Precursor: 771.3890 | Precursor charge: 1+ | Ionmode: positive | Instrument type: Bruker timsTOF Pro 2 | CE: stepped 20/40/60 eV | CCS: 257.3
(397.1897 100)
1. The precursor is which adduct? [2M+Na]+
2. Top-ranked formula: C21H27FN2O3
